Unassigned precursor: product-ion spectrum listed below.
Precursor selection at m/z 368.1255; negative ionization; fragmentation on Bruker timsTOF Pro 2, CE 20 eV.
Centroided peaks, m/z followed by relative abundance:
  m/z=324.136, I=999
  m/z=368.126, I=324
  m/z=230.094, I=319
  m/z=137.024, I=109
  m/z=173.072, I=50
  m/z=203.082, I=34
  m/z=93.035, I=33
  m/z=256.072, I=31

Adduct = [M-H]-
Neutral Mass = 369.1325
Precursor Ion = C19H18N3O5-
Fragments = 324.136 C18H18N3O3-, 230.094 C12H12N3O2-, 203.082 C11H11N2O2-, 173.072 C10H9N2O-, 137.024 C7H5O3-, 93.035 C6H5O-
Neutral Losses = CO2 (carbon dioxide) to 324.136
Formula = C19H19N3O5
Rdbe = 12
Groups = carboxylic acid, amide, pyridine, furan
Smiles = N(C)(Cc1cc(C(=O)O)c(C)o1)C(=O)c1cc(C2CC2)nc2onc(C)c12
